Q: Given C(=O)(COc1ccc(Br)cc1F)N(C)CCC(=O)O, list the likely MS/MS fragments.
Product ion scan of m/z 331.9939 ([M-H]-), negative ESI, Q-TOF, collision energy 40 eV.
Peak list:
>30%: 78.9188 / 188.9355
5-30%: 183.9762 / 211.9708
Collision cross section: 166.1
